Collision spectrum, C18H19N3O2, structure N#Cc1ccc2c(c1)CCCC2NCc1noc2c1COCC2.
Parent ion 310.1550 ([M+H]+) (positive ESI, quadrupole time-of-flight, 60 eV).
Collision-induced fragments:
DOMINANT [over 30%]	116.050 [C8H6N+] / 129.071 [C10H9+]
INTERMEDIATE [5 to 30%]	84.082 [C5H10N+] / 86.015 [C7H2+] / 89.040 [C7H5+] / 114.047 [C9H6+] / 115.057 / 127.055 [C10H7+] / 128.062 [C10H8+] / 138.056 [C7H8NO2+] / 140.050 [C10H6N+] / 141.057 [C10H7N+] / 156.082 [C11H10N+]
MINOR [up to 5%]	130.067 [C9H8N+]
CCS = 248.1
